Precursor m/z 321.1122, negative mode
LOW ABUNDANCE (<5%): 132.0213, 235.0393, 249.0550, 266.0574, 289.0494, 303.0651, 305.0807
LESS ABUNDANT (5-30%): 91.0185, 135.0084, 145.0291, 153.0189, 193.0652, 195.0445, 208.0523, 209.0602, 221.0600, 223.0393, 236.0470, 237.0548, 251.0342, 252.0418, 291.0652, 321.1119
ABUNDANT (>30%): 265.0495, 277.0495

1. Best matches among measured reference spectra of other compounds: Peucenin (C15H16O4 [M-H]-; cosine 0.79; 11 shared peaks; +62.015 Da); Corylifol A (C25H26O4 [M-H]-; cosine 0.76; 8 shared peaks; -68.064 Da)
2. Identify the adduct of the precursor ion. [M-H]-
3. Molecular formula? C20H18O4
4. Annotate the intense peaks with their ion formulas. 265.0495 C16H9O4-; 237.0548 C15H9O3-; 223.0393 C14H7O3-; 221.0600 C15H9O2-; 209.0602 C14H9O2-; 208.0523 C14H8O2-; 145.0291 C9H5O2-; 91.0185 C6H3O-
5. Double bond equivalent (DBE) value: 12
6. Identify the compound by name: Neobavaisoflavone
7. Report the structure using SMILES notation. CC(C)=CCc1cc(-c2coc3cc(O)ccc3c2=O)ccc1O
8. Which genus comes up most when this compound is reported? Cullen
9. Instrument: Orbitrap ID-X
10. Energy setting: NCE 60
